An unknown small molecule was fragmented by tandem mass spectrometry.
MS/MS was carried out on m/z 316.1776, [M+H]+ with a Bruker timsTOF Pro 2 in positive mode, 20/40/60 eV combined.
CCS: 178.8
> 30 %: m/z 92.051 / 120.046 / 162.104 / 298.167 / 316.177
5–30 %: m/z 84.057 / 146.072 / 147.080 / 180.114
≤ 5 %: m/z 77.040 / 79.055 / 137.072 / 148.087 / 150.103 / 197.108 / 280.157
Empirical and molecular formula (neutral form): C16H21N5O2
Annotation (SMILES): C(NC(=O)c1cncc(C)c1)C1CC(c2nncn2C)CC1O
